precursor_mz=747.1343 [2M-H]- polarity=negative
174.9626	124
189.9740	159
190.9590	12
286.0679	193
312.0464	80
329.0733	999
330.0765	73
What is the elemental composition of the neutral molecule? C15H19ClN2O5S. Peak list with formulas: 329.0733 C14H18ClN2O3S-, 312.0464 C14H15ClNO3S-, 174.9626 C6H4ClO2S-. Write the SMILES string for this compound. NC(=O)CC1CCCN(S(=O)(=O)c2ccc(C(=O)O)c(Cl)c2)CC1. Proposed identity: 4-{[4-(carbamoylmethyl)azepan-1-yl]sulfonyl}-2-chlorobenzoic acid. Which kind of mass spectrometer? Bruker timsTOF Pro 2. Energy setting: 60 eV. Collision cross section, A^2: 251.3.
